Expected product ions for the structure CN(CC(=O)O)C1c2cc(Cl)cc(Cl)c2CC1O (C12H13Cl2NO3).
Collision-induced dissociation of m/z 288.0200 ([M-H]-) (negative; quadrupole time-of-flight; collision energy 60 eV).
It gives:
major (>30%): 88.040,209.987
moderate (5-30%): 182.972,182.978,201.001
